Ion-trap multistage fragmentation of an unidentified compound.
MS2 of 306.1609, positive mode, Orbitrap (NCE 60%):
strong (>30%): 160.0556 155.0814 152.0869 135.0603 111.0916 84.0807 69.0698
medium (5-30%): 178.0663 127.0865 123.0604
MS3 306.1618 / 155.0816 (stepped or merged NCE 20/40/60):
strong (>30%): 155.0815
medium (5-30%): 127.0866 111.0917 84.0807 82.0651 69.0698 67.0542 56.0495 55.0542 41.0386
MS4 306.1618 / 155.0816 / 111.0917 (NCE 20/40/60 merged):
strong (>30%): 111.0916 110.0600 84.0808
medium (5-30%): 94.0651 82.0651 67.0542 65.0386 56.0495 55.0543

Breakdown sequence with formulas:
C16H21FN3O2+, minus C9H10FN gives C7H11N2O2+, minus CO2 gives C6H11N2+
{"adduct": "[M+H]+", "formula": "C16H20FN3O2", "smiles": "O=C1NCCCCC1NC(=O)N1CCc2c(F)cccc2C1"}
